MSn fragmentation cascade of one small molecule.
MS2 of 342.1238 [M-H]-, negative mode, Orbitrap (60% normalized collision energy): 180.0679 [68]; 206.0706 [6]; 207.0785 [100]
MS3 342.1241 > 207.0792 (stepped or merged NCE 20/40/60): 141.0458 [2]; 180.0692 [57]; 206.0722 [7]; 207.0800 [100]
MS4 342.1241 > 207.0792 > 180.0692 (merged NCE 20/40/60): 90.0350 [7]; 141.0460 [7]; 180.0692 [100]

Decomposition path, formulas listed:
C21H16N3O2- -(C8H7O2)-> C13H9N3- -(CHN)-> C12H8N2-
Question: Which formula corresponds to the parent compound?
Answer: C21H17N3O2
Question: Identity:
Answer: 3-(1H-benzimidazol-2-yl)-N-(1,3-benzodioxol-5-ylmethyl)aniline
Question: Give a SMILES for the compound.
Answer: c1cc(NCc2ccc3c(c2)OCO3)cc(-c2nc3ccccc3[nH]2)c1
